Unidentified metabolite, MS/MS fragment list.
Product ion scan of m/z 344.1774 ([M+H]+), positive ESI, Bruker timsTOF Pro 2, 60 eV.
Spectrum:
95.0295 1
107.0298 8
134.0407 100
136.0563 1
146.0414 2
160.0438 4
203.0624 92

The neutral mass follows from [M+H]+ as 344.1774 - 1.0073 = 343.1701 Da.
44 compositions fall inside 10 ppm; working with C19H22FN3O2 (+1.5 ppm; RDBE 10).
Sub-formulas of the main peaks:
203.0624 C11H8FN2O+, loss of C8H15NO
160.0438 C9H5FN2+, loss of C10H18NO2
Our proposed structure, Cn1nc(C(=O)N2CCC3(CO)CCCC23)cc1-c1ccc(F)cc1, matches the formula C19H22FN3O2.
Configuration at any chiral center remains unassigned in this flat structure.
